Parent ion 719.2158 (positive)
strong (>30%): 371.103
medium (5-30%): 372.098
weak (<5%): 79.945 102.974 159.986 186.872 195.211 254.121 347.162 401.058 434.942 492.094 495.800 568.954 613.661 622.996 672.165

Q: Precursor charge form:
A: [2M+Na]+
Q: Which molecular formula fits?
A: C17H20N2O4S
Q: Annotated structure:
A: C1(O)CCOC2(CCN(C(=O)c3cnc(-c4ccco4)s3)CC2)C1
Q: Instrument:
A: Bruker timsTOF Pro 2
Q: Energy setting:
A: 60 eV
Q: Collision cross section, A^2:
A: 271.1
